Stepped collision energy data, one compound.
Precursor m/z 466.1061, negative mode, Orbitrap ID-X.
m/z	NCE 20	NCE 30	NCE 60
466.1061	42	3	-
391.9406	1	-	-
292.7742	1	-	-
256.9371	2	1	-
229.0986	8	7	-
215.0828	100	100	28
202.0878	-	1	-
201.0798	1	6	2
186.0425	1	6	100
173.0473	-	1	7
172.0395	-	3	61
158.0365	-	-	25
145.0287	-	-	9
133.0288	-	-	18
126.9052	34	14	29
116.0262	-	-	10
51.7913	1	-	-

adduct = [M-H]-
fragments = 215.0828 C12H11N2O2-
formula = C21H20F3N3O4S
smiles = CCOc1ccc(-c2ccc(=O)n(CCNS(=O)(=O)c3ccccc3C(F)(F)F)n2)cc1
